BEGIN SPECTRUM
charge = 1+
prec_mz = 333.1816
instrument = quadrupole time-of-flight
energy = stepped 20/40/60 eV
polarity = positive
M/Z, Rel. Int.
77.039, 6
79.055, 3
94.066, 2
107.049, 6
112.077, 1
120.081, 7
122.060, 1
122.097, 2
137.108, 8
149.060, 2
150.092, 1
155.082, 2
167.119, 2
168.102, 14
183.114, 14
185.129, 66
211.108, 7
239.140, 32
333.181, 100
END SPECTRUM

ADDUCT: [M+H]+
FORMULA: C18H24N2O4
SMILES: O=C(CCOc1ccccc1)N1CCC2(CC1)CC(O)CNC2=O
